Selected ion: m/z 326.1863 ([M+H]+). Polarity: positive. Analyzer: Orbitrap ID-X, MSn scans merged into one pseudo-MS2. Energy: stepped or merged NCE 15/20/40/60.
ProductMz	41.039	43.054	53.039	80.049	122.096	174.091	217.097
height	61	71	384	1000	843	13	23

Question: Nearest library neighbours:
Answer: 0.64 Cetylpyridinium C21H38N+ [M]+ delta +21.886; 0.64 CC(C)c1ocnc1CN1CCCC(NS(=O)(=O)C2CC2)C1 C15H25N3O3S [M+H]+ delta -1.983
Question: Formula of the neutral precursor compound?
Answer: C19H23N3O2
Question: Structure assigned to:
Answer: EiM08-38372
Question: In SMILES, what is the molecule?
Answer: CC(C)n1cccc1CNC(=O)COc1cccc2c1ccn2C
